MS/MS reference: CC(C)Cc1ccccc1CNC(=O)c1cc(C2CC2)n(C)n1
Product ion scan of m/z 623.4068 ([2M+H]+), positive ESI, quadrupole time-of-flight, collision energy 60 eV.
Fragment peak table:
105.0695: 54
134.0965: 12
173.1670: 2
175.1242: 100
190.1583: 3
210.1139: 12
Collision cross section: 253.4
